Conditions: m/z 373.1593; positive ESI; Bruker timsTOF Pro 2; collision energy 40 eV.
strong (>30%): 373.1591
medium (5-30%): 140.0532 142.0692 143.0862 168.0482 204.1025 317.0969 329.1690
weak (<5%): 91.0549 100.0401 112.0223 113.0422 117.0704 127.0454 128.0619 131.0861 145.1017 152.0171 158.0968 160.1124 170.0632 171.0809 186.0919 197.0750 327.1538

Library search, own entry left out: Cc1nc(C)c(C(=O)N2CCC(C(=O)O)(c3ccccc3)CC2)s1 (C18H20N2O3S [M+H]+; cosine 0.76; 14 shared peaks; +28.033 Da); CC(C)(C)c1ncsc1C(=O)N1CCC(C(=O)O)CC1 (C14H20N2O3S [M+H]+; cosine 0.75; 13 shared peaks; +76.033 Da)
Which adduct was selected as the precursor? [M+H]+
neutral_monoisotopic_mass: 372.1508
Candidate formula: C20H24N2O3S
Neutral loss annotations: CO2 (carbon dioxide) to 329.1690
What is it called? 1-(4-tert-butyl-1,3-thiazole-5-carbonyl)-4-phenylpiperidine-4-carboxylic acid
SMILES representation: CC(C)(C)c1ncsc1C(=O)N1CCC(C(=O)O)(c2ccccc2)CC1
